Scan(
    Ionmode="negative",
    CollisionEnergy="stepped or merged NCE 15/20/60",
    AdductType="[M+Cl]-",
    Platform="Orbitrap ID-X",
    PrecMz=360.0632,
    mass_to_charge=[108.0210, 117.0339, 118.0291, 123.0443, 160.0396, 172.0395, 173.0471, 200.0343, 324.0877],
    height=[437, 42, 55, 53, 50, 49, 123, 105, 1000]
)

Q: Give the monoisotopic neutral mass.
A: 325.0950
Q: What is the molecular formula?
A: C18H15NO5
Q: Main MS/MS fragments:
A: 324.0877 C18H14NO5-; 200.0343 C11H6NO3-; 172.0395 C10H6NO2-; 160.0396 C9H6NO2-; 123.0443 C7H7O2-; 118.0291 C7H4NO-; 117.0339 C8H5O-
Q: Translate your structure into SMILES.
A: COc1ccc(OCC(=O)Nc2cc(=O)oc3ccccc23)cc1
Q: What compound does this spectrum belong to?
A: 2-(4-methoxyphenoxy)-N-(2-oxo-2H-chromen-4-yl)acetamide
